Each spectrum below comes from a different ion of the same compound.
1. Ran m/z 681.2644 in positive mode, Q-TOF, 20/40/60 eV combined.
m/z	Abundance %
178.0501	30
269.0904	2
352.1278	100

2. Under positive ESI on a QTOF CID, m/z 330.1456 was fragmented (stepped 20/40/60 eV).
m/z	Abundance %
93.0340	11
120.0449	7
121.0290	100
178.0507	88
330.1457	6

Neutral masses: 329.1376 from 681.2644 as [2M+Na]+, 329.1383 from 330.1456 as [M+H]+.
Formula	C17H19N3O4
Fragments	from the [M+H]+ precursor, 178.0507 C9H8NO3+; 121.0290 C7H5O2+; 120.0449 C7H6NO+; 93.0340 C6H5O+
Smiles	Cc1cc(C2CCCN2C(=O)c2ccc(OCC(N)=O)cc2)no1
Name	2-{4-[2-(5-methyl-1,2-oxazol-3-yl)pyrrolidine-1-carbonyl]phenoxy}acetamide
